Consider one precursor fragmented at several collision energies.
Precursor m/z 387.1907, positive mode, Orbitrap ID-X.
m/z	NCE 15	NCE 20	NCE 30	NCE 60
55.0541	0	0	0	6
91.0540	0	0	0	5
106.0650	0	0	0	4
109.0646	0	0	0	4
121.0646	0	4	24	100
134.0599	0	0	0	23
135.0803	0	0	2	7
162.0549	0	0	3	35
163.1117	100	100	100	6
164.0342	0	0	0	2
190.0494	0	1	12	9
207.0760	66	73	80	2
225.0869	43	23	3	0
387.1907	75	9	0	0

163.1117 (C11H15O+) rules the low-energy spectrum, and 121.0646 (C8H9O+) rules the high-energy one.
1. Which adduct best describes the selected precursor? [M+H]+
2. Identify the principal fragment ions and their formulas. 225.0869 C10H13N2O4+, 207.0760 C10H11N2O3+, 190.0494 C10H8NO3+, 163.1117 C11H15O+, 162.0549 C9H8NO2+, 134.0599 C8H8NO+, 121.0646 C8H9O+
3. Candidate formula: C21H26N2O5
4. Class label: Benzoxazines / Benzoxazinones
5. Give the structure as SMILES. C(O)(CNC(C)(C)Cc1ccc(OC)cc1)c1cc(O)cc2c1OCC(=O)N2
6. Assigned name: Olodaterol
